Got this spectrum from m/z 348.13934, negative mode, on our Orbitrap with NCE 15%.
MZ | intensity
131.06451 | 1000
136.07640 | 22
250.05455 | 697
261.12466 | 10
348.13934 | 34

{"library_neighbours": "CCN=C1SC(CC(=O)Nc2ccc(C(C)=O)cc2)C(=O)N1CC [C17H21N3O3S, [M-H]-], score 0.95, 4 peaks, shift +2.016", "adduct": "[M-H]-", "neutral_mass": "349.1460", "candidate_formulas": "C17H23N3O3S (+1.7 ppm), C15H25F2N3S2 (+2.3 ppm), C14H21F2N3O5 (+4.8 ppm); 31 CHNOPSFCl formulas within 5 ppm", "formula": "C17H23N3O3S", "smiles": "C1C(=O)N(CC)C(=NCC)SC1C(=O)Nc1cccc(OCC)c1"}
